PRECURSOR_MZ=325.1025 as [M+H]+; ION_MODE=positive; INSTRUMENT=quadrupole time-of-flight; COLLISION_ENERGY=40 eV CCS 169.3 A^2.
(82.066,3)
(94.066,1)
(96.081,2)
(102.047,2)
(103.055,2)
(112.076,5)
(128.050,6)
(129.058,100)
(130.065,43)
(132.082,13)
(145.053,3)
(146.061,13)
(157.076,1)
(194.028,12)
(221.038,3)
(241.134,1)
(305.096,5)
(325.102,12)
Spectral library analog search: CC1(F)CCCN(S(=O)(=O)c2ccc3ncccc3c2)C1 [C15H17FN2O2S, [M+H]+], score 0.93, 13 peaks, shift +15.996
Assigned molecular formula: C15H17FN2O3S
Output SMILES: c1ccnc2cccc(S(=O)(=O)N3CCCC(F)(CO)C3)c12
